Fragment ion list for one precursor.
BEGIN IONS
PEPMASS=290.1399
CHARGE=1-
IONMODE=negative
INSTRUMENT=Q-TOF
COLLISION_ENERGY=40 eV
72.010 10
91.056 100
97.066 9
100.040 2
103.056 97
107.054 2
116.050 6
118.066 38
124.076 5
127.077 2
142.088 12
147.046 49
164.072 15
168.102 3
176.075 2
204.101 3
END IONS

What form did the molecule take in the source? [M-H]-
From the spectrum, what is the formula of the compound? C16H21NO4
Record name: (2R)-2-[(3,5-dimethyloxolan-2-yl)formamido]-3-phenylpropanoic acid
What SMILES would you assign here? CC1CC(C)C(C(=O)NC(Cc2ccccc2)C(=O)O)O1
